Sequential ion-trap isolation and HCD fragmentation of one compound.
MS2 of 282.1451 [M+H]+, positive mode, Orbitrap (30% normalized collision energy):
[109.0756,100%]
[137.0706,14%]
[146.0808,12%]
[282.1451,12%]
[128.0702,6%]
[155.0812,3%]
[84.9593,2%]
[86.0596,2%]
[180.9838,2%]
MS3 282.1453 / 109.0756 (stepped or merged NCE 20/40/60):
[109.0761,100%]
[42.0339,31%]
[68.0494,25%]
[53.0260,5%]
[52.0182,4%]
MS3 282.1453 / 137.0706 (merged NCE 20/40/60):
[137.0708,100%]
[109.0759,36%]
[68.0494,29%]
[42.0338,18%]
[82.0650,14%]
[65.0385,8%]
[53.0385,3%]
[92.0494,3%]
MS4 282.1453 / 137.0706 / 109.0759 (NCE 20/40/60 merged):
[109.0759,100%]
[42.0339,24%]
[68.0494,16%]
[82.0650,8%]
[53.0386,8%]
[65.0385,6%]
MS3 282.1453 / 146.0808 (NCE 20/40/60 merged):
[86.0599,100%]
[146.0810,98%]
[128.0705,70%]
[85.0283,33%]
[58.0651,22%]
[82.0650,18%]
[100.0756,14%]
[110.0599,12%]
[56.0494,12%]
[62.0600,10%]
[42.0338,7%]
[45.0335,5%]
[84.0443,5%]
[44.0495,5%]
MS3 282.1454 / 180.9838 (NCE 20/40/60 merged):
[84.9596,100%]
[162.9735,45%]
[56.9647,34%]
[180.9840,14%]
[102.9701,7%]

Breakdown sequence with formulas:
C13H20N3O4+, minus C7H11NO4 gives C6H9N2+
C13H20N3O4+, minus C6H11NO3 gives C7H9N2O+, minus CO gives C6H9N2+
C13H20N3O4+, minus C7H8N2O gives C6H12NO3+
1. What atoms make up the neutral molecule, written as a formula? C13H19N3O4
2. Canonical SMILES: Cc1n[nH]c(C)c1CC(=O)N1CCOC(CC(=O)O)C1
